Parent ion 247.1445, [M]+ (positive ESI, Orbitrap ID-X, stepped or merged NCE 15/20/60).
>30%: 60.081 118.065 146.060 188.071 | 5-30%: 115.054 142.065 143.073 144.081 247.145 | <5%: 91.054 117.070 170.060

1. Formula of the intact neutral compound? C14H19N2O2+
2. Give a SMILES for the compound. C[N+](C)(C)C(Cc1c[nH]c2ccccc12)C(=O)O
3. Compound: Hypaphorine
4. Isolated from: Erythrina suberosa, Pisolithus tinctorius, Pisolithus arhizus, Erythrina verna and 9 more
